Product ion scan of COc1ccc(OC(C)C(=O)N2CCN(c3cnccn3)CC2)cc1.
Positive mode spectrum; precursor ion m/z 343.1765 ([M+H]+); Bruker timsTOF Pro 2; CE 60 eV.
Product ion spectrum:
mz[68.050]=14[C4H6N+] mz[77.039]=22[C6H5+] mz[79.029]=10[C4H3N2+] mz[80.037]=13[C4H4N2+] mz[81.045]=39[C4H5N2+] mz[91.055]=17[C7H7+] mz[92.026]=13[C4H2N3+] mz[95.061]=13[C5H7N2+] mz[96.056]=30[C4H6N3+] mz[107.061]=19[C6H7N2+] mz[108.056]=100[C5H6N3+] mz[109.029]=10[C6H5O2+] mz[120.056]=83[C6H6N3+] mz[122.072]=29[C6H8N3+] mz[134.072]=14[C7H8N3+] mz[135.068]=10[C6H7N4+] mz[146.072]=10[C8H8N3+] mz[148.087]=18[C8H10N3+] mz[163.099]=39[C8H11N4+]
Ion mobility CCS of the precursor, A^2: 171.9
